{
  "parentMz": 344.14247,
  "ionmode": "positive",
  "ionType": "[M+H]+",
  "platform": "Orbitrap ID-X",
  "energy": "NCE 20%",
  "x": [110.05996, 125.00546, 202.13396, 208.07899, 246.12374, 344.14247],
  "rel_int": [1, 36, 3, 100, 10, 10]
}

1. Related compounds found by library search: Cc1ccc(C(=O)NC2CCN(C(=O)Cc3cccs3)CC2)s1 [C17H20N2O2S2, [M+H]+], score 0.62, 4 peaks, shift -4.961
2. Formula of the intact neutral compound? C18H21N3O2S
3. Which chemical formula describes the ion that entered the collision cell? C18H22N3O2S+
4. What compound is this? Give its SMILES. Cc1csc(C(=O)N2CCC(COc3ccc(C4CC4)nn3)C2)c1
